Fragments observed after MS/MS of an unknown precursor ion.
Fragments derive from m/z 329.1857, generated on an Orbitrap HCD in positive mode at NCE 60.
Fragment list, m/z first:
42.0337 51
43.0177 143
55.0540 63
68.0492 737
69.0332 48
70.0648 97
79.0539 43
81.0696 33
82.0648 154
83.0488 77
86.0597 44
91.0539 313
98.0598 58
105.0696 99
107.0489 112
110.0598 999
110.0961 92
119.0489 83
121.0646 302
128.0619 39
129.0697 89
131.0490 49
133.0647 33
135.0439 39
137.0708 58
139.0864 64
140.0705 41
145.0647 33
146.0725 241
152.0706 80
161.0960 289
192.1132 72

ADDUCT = [M+H]+
FORMULA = C19H24N2O3
SMILES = COc1ccc(C2CCN(C(=O)CCc3c(C)noc3C)C2)cc1
